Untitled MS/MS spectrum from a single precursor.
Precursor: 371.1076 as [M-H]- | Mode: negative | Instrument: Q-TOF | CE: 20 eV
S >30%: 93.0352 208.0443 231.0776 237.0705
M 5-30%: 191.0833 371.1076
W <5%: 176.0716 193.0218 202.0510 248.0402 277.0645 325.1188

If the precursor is [M-H]-, then M = 371.1076 + 1.0073 = 372.1149 Da.
Elemental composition C19H20N2O4S (+1.3 ppm, RDBE 11), picked from 127 formulas within 10 ppm.
Interpretation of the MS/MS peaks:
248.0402 C12H10NO3S-, loss of C7H9NO
237.0705 C11H13N2O2S-, loss of C8H6O2
231.0776 C12H11N2O3-, loss of C7H8OS
208.0443 C10H10NO2S-, loss of C9H9NO2
191.0833 C10H11N2O2-, loss of C9H8O2S
93.0352 C6H5O-, loss of C13H14N2O3S
The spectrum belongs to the C19H20N2O4S compound COc1ccc(NC(=O)C2CSCN2C(=O)COc2ccccc2)cc1.
